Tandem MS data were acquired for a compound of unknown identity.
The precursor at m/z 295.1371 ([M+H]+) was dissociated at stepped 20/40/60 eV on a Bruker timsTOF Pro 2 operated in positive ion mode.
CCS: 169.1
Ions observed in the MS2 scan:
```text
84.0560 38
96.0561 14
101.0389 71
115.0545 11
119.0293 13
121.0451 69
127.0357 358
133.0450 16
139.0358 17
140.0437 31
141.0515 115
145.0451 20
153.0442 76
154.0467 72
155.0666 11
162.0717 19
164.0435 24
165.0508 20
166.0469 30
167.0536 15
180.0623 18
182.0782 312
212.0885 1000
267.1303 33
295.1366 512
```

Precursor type [M+H]+; M(neutral) = 295.1371 - 1.0073 = 294.1298 Da.
10 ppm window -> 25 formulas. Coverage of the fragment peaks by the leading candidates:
C9H22N6OS2 +0.6 ppm, 83%
C9H14N10O2 -1.0 ppm, 82%
C14H16F2N4O +2.1 ppm, 95%
Since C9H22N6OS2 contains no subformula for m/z 121.0451, and C14H16F2N4O yields C8H6F+, the latter is preferred.
Record: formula C14H16F2N4O; mass accuracy +2.1 ppm; RDBE 8; chosen by fragment support.
Can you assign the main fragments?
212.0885 C11H12F2NO+, loss of C3H5N3
182.0782 C10H10F2N+, loss of C4H7N3O
154.0467 C8H6F2N+, loss of C6H11N3O
141.0515 C8H7F2+, loss of C6H10N4O
127.0357 C7H5F2+, loss of C7H12N4O
121.0451 C8H6F+, loss of C6H11FN4O
101.0389 C8H5+, loss of C6H12F2N4O
Likely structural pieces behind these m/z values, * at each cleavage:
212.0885 *CN1CCOC(c2ccc(F)cc2F)C1
141.0515 *CC(*)c1ccc(F)cc1F
127.0357 *C(*)c1ccc(F)cc1F
Thus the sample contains 2-(2,4-difluorophenyl)-4-[(1-methyl-1H-1,2,3-triazol-5-yl)methyl]morpholine (C14H16F2N4O), drawn as Cn1nncc1CN1CCOC(c2ccc(F)cc2F)C1.
